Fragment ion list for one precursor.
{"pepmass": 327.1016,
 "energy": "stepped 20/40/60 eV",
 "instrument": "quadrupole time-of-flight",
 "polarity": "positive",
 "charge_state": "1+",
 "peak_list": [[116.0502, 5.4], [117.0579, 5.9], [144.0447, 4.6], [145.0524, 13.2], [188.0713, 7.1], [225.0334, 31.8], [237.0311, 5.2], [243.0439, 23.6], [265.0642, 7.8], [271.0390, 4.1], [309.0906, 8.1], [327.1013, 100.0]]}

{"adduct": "[M+H]+", "neutral_mass": "326.0936", "fragments": "309.0906 C14H17N2O4S+, 265.0642 C12H13N2O3S+, 243.0439 C9H11N2O4S+, 225.0334 C9H9N2O3S+, 145.0524 C9H7NO+", "neutral_losses": "H2O (water) to 309.0906", "formula": "C14H18N2O5S", "smiles": "NS(=O)(=O)c1ccc(N2CCOC(C3CC3)C2)c(C(=O)O)c1"}
